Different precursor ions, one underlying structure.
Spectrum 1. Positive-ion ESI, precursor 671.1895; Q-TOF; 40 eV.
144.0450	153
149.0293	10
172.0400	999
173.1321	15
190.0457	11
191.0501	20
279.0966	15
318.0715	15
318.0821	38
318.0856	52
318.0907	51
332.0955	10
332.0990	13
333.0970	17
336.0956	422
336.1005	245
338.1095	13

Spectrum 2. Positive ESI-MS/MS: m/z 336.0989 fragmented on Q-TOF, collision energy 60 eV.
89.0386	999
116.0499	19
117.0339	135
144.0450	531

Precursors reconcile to 335.0911 from 671.1895 as [2M+H]+, 335.0916 from 336.0989 as [M+H]+.
Write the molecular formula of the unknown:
C18H13N3O4
Annotate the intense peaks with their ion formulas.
from the [2M+H]+ precursor, 318.0856 C18H12N3O3+, 172.0400 C10H6NO2+, 144.0450 C9H6NO+
Structural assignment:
O=C1COc2ccc(NC(=O)c3cc4ccccc4c(=O)[nH]3)cc2N1
Compound:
1-oxo-N-(3-oxo-3,4-dihydro-2H-1,4-benzoxazin-6-yl)-1,2-dihydroisoquinoline-3-carboxamide
